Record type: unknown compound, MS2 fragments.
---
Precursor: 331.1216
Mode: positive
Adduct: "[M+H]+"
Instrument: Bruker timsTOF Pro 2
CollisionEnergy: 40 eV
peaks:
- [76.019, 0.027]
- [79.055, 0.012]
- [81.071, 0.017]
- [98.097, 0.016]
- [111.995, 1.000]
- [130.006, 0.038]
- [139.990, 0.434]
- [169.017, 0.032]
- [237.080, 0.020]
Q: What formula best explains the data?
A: C18H19ClN2O2
Q: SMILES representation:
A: O=C(c1ccc(Cl)cn1)N1CCC(COc2ccccc2)CC1
